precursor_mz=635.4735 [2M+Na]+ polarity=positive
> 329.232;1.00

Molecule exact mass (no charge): 306.2420. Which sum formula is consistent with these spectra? C17H30N4O. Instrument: Bruker timsTOF Pro 2. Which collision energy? stepped 20/40/60 eV. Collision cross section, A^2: 250.2.
